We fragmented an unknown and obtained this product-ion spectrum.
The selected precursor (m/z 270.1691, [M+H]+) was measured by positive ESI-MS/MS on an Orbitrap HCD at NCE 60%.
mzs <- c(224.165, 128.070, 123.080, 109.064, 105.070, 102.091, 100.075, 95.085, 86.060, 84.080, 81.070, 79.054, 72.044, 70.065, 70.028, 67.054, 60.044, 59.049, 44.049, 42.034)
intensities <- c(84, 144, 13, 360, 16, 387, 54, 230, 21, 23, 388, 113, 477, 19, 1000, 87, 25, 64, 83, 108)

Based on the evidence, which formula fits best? C14H23NO4
2D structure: CC1COCCN1C(=O)CC1(CC(=O)O)CCCC1
